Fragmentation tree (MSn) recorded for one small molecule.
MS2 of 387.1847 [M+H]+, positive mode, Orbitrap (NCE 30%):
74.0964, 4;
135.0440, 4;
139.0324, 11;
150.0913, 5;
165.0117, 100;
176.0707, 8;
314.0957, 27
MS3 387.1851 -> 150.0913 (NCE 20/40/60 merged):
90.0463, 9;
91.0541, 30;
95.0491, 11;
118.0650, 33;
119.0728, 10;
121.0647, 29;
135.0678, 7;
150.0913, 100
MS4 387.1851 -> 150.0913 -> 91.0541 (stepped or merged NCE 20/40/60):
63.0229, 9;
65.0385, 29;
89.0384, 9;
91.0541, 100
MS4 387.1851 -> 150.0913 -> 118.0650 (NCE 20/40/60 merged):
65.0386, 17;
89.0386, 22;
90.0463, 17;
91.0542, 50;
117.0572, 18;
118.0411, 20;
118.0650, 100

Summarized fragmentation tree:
C20H27N4O2S+ -(C11H15N3OS)-> C9H12NO+ -(C2H5NO)-> C7H7+
C20H27N4O2S+ -(C11H15N3OS)-> C9H12NO+ -(CH4O)-> C8H8N+
Question: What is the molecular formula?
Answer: C20H26N4O2S
Question: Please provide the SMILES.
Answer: CCN(CC)C(CNC(=O)c1sc2nccn2c1C)c1cccc(OC)c1
